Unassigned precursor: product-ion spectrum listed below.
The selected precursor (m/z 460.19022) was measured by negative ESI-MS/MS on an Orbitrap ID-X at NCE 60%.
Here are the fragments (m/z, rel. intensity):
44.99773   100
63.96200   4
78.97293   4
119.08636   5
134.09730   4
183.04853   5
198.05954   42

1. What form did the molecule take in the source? [M+HCOO]-
2. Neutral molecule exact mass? 415.1930
3. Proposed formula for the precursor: C23H30N3O5S-
4. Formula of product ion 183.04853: C9H11O2S-
5. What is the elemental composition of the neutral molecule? C22H29N3O3S
6. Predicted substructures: amide, sulfonamide, benzene ring, pyridine, piperidine
7. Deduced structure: Cc1cc(C)c(S(=O)(=O)N2CCC(C(=O)NCc3ccc(C)nc3)CC2)c(C)c1
